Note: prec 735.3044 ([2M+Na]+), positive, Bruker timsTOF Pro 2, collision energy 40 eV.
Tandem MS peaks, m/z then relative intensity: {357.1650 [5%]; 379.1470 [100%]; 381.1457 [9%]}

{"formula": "C17H25FN2O3S"}
